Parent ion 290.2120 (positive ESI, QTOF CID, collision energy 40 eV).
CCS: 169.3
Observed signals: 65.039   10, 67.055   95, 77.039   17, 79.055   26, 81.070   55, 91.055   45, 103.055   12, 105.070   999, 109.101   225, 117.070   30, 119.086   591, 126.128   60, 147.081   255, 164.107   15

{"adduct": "[M+H]+", "formula": "C18H27NO2", "smiles": "Cc1ccc(CCC(=O)NCC2(C)CCCCC2O)cc1"}
